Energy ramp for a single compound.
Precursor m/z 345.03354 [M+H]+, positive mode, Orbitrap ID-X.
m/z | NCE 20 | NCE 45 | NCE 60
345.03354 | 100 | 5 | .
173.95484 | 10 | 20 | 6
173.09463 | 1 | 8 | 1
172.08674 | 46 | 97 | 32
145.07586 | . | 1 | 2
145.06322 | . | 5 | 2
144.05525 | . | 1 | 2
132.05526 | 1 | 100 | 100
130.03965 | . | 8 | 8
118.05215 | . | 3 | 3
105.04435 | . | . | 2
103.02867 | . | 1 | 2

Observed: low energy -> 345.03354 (C15H14BrN4O+) base peak; high energy -> 132.05526 (C7H6N3+) base peak.
- What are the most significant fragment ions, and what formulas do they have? 173.95484 C5H5BrNO+; 172.08674 C10H10N3+; 132.05526 C7H6N3+
- Formula: C15H13BrN4O
- Molecule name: 4-{3-[(3-bromopyridin-4-yl)oxy]pyrrolidin-1-yl}pyridine-2-carbonitrile
- Can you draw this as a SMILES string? N#Cc1cc(N2CCC(Oc3ccncc3Br)C2)ccn1
